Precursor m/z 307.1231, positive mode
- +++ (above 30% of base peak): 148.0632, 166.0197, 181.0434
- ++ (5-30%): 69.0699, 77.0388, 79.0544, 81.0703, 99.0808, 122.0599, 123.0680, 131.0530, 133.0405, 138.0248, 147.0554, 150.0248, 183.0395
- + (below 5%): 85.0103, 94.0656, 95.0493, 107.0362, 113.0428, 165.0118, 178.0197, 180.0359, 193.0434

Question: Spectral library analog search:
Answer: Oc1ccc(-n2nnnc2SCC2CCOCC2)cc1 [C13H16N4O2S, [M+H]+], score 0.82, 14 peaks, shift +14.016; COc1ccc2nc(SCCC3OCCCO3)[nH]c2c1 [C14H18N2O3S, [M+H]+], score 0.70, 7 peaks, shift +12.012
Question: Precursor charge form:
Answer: [M+H]+
Question: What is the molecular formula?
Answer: C14H18N4O2S
Question: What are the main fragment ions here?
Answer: 131.0530 C6H11OS+; 99.0808 C6H11O+; 95.0493 C6H7O+; 85.0103 C4H5S+; 81.0703 C6H9+; 79.0544 C6H7+; 77.0388 C6H5+; 69.0699 C5H9+
Question: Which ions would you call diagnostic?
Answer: 77.0388 = phenyl
Question: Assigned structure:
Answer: COc1ccc(-n2nnnc2SCC2CCOCC2)cc1
Question: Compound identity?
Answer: 1-(4-methoxyphenyl)-5-{[(oxan-4-yl)methyl]sulfanyl}-1H-1,2,3,4-tetrazole
Question: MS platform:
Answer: Bruker timsTOF Pro 2
Question: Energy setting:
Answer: 40 eV
Question: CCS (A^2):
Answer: 169.1
